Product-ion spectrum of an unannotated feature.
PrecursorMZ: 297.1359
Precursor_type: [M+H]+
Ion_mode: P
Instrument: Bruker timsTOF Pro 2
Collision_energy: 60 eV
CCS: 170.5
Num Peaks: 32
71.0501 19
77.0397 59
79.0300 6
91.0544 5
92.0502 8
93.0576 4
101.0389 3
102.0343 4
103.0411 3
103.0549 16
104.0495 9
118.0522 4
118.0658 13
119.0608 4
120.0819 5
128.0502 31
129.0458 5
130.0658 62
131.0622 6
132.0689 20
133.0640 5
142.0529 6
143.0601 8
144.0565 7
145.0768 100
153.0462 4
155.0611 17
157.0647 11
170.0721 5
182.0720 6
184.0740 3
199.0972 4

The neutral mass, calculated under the [M+H]+ assumption, is 297.1359 - 1.0073 = 296.1286 Da.
30 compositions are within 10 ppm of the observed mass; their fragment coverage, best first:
C16H16N4O2 +4.4 ppm, 100%
C9H13FN10O +9.6 ppm, 100%
C11H14F2N8 -7.9 ppm, 94%
Rather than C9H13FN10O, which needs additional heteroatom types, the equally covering C16H16N4O2 is selected (+4.4 ppm, RDBE 11).
Fragment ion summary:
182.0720 C11H8N3+, loss of C5H9NO2
155.0611 C10H7N2+, loss of C6H10N2O2
144.0565 C8H6N3+, loss of C8H11NO2
77.0397 C6H5+, loss of C10H12N4O2; phenyl
71.0501 C4H7O+, loss of C12H10N4O
Likely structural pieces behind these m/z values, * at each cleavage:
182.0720 *c1c(C)c(C#N)nn1-c1ccccc1
155.0611 *c1nn(-c2ccccc2)c(*)c1C
77.0397 *c1ccccc1
71.0501 *C1CCCO1
Annotation: Cc1c(C#N)nn(-c2ccccc2)c1NC(=O)C1CCCO1, C16H16N4O2
